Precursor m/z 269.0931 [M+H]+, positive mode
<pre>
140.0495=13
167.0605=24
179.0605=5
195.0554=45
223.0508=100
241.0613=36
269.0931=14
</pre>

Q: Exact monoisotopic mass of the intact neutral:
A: 268.0848
Q: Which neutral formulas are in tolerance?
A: C15H12N2O3 (+3.8 ppm), C7H13F5N2O3 (+4.4 ppm), C13H14F2N2S (+4.7 ppm), C9H14F2N2O5 (-4.7 ppm); 13 CHNOPSFCl formulas within 5 ppm
Q: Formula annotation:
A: C15H12N2O3
Q: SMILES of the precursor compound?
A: c12cccnc1c1[nH]cc(C(=O)OCC)c(=O)c1cc2
Q: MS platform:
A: Orbitrap ID-X
Q: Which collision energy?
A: merged NCE 20/30/60
